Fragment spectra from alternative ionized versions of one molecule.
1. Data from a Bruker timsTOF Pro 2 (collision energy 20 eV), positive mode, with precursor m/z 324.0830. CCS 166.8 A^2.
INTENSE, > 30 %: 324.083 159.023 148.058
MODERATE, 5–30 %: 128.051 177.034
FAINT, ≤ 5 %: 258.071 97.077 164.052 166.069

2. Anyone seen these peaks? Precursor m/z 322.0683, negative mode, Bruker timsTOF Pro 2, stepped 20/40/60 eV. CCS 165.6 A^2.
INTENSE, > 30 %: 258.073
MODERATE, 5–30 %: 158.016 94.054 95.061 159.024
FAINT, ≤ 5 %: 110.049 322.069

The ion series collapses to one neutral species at 323.0757 from 324.0830 as [M+H]+; 323.0756 from 322.0683 as [M-H]-.
FORMULA: C11H15F2N3O4S
FRAGMENTS: from the [M+H]+ precursor, 258.071 C10H13FN3O2S+, 159.023 C5H7N2O2S+, 148.058 C6H8F2NO+
NAME: 1-[(3,5-dimethyl-1H-pyrazol-4-yl)sulfonyl]-3,3-difluoropiperidine-4-carboxylic acid
SMILES: Cc1n[nH]c(C)c1S(=O)(=O)N1CCC(C(=O)O)C(F)(F)C1
